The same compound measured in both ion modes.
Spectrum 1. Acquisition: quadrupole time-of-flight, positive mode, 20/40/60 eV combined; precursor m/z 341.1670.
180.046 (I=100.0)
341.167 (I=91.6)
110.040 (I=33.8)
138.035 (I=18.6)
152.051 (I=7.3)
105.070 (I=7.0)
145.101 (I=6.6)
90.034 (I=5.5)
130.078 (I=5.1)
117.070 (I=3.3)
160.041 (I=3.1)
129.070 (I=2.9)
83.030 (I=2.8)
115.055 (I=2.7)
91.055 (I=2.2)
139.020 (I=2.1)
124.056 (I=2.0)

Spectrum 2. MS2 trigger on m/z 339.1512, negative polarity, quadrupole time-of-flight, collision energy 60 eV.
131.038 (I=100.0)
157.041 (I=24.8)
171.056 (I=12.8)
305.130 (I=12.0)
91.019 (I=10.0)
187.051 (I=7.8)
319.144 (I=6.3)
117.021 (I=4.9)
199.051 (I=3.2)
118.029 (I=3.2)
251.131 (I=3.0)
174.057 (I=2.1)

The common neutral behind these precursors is 340.1597 from 341.1670 as [M+H]+; 340.1585 from 339.1512 as [M-H]-.
- Formula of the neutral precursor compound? C20H21FN2O2
- Assigned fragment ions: from the [M+H]+ precursor, 180.046 C9H7FNO2+; 152.051 C8H7FNO+; 138.035 C7H5FNO+; 110.040 C6H5FN+; 105.070 C8H9+
- Translate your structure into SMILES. c1(C(=O)N2CCC(c3ccccc3C)C2)ccc(F)c(NC(C)=O)c1
